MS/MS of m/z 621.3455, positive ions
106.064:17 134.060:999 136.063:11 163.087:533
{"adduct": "[2M+H]+", "neutral_mass": "310.1681", "formula": "C19H22N2O2", "fragments": "163.087 C9H11N2O+; 134.060 C8H8NO+", "rdbe": "10", "groups": "amide; secondary amine; benzene ring", "smiles": "C1(c2ccccc2)OCCC1CNCc1cccc(C(N)=O)c1", "name": "3-[({[(2S,3R)-2-phenyloxolan-3-yl]methyl}amino)methyl]benzamide", "instrument": "Bruker timsTOF Pro 2", "collision_energy": "60 eV", "ccs": "240.8"}
